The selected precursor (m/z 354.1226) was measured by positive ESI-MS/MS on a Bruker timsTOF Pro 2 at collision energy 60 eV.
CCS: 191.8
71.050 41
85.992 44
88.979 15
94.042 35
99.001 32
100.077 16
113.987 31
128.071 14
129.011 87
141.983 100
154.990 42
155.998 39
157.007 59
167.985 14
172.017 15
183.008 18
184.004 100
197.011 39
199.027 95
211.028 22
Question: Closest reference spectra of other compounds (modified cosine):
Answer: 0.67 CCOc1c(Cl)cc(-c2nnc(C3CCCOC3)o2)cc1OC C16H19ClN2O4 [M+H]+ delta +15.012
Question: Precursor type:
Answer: [M+H]+
Question: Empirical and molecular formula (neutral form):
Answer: C16H20ClN3O4
Question: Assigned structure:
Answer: CCOc1c(Cl)cc(-c2noc(C3OCCC3CN)n2)cc1OC
